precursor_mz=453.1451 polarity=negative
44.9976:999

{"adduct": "[M+HCOO]-", "candidate_formulas": "C18H24N4O5S (+0.4 ppm), C24H22F2N2S (-0.7 ppm), C12H30Cl2N6O3S (-2.0 ppm), C12H25N8O4PS (+2.9 ppm), C20H26Cl2N4O (-3.6 ppm); 84 CHNOPSFCl formulas within 5 ppm", "formula": "C18H24N4O5S", "fragments": "44.9976 CHO2-", "smiles": "COC(=O)c1ccc(Cn2nc(C3CCN(S(C)(=O)=O)CC3)n(C)c2=O)cc1", "instrument": "Orbitrap ID-X", "collision_energy": "20% (normalized)"}
